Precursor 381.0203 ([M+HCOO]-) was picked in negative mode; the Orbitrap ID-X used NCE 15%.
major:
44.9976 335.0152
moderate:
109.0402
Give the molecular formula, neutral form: C13H13BrN4O2. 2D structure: Cc1ccc(=O)n(CCNC(=O)c2cncc(Br)c2)n1.
